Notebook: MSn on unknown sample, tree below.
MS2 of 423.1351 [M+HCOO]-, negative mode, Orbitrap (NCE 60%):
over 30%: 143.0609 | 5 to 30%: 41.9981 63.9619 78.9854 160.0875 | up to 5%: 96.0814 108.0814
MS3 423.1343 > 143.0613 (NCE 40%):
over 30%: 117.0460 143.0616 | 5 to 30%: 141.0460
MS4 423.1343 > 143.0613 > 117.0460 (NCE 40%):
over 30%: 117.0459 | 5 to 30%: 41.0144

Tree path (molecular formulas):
C18H23N4O6S- -(C9H16N2O6S)-> C9H7N2- -(C2H2)-> C7H5N2-
formula: C17H22N4O4S
smiles: CC(NC(=O)N1CCOC2(CCS(=O)(=O)C2)C1)c1nc2ccccc2[nH]1
